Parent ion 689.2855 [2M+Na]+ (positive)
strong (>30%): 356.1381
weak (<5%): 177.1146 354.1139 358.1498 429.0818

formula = C20H19N3O2
instrument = Bruker timsTOF Pro 2
collision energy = stepped 20/40/60 eV
